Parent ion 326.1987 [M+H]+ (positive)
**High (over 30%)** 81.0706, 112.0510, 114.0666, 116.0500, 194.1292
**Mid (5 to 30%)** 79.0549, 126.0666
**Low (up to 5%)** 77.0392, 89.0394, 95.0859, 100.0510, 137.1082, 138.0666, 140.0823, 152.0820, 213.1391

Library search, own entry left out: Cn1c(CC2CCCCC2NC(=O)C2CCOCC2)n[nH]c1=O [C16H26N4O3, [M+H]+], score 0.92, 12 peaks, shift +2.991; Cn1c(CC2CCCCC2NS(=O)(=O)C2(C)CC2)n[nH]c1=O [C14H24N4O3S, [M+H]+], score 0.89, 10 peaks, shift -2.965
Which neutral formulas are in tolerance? C15H32FNOS2 (+1.5 ppm), C18H23N5O (+3.6 ppm), C14H28FNO6 (+4.2 ppm), C14H29ClFN3O2 (-5.6 ppm); 19 CHNOPSFCl formulas within 10 ppm
What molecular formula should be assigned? C18H23N5O
Compound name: 4-({[(1R,2R)-2-[(4-methyl-5-oxo-4,5-dihydro-1H-1,2,4-triazol-3-yl)methyl]cyclohexyl]amino}methyl)benzonitrile
Elucidated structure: Cn1c(CC2CCCCC2NCc2ccc(C#N)cc2)n[nH]c1=O
Instrument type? Bruker timsTOF Pro 2
Which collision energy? 40 eV
CCS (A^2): 186.0
